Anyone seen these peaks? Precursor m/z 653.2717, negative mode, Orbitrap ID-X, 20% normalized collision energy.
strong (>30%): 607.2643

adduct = [M+HCOO]-
neutral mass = 608.2734
formula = C33H40N2O9
precursor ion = C34H41N2O11-
fragments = 607.2643 C33H39N2O9-
class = Alkaloids and derivatives > Yohimbine alkaloids
name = reserpine
smiles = COC(=O)C1C2CC3c4[nH]c5cc(OC)ccc5c4CCN3CC2CC(OC(=O)c2cc(OC)c(OC)c(OC)c2)C1OC
main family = Apocynaceae
